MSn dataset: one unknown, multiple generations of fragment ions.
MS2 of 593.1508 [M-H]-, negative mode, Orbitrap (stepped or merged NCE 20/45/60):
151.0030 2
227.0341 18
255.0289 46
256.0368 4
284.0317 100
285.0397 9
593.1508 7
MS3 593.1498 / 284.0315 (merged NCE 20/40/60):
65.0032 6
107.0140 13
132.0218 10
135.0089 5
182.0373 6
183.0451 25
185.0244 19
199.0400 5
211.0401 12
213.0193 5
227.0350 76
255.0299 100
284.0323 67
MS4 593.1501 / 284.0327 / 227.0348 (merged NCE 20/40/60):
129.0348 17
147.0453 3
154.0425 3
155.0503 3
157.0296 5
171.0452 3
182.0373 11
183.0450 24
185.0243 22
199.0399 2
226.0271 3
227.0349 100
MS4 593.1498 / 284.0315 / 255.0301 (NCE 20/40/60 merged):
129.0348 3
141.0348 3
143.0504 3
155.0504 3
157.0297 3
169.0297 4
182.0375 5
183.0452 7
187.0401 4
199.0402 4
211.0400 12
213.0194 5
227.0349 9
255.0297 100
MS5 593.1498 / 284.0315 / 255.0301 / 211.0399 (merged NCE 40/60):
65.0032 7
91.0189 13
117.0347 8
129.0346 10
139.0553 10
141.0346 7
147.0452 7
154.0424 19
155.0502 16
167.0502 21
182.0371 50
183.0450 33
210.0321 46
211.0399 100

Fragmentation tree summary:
C27H29O15-, minus C12H21O9 gives C15H8O6-, minus CHO gives C14H7O5-, minus CO2 gives C13H7O3-
What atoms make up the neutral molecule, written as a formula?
C27H30O15
Give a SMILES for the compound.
CC1OC(OC2C(Oc3c(-c4ccc(O)cc4)oc4cc(O)cc(O)c4c3=O)OC(CO)C(O)C2O)C(O)C(O)C1O
What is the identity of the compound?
Kaempferol-3-glucorhamnoside
